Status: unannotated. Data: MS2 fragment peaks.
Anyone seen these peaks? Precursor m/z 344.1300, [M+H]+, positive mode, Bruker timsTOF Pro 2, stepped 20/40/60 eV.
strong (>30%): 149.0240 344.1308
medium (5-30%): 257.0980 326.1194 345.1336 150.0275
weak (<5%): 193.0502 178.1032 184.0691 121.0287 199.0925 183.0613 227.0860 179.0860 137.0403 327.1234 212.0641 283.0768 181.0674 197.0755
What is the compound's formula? C19H18FNO4. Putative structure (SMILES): Cc1cc(C2CN(C(=O)c3cccc4c3OCO4)CCO2)ccc1F.
